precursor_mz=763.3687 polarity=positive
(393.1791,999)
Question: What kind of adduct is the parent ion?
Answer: [2M+Na]+
Question: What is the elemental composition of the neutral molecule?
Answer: C21H26N2O4
Question: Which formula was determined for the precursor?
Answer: C42H52N4NaO8+
Question: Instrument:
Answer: Bruker timsTOF Pro 2
Question: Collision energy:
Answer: 40 eV
Question: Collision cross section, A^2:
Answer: 278.2
